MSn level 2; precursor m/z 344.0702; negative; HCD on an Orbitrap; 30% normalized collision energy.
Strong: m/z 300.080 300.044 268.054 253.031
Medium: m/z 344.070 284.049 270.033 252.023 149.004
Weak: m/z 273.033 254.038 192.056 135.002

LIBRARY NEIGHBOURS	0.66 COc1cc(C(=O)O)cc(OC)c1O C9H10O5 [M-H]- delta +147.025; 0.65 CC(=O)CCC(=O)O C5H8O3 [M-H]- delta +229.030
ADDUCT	[M-H]-
FORMULA	C16H15N3O4S
PRECURSOR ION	C16H14N3O4S-
FRAGMENTS	300.080 C15H14N3O2S-; 300.044 C14H10N3O3S-; 268.054 C14H10N3OS-
SMILES	COc1ccc(CNc2ncnc3c(C(=O)O)csc23)c(OC)c1
